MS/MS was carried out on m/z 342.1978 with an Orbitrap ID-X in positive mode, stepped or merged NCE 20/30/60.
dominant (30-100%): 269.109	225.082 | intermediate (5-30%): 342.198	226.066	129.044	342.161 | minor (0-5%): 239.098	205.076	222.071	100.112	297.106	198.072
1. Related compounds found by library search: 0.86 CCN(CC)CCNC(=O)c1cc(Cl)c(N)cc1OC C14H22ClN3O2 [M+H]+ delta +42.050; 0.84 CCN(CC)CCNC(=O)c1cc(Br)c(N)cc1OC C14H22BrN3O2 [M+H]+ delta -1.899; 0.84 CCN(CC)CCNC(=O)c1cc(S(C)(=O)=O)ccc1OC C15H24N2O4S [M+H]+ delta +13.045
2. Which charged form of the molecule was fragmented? [M+H]+
3. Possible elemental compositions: C14H32ClN3O2S (+0.4 ppm), C20H24FN3O (+0.5 ppm), C12H28FN5O3S (+2.4 ppm); 16 CHNOPSFCl formulas within 5 ppm
4. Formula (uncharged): C20H24FN3O
5. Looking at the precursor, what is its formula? C20H25FN3O+
6. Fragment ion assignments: 269.109 C16H14FN2O+, 226.066 C14H9FNO+, 225.082 C14H10FN2+
7. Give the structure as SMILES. CCN(CC)CCN1C(=O)c2ccccc2NC1c1cccc(F)c1
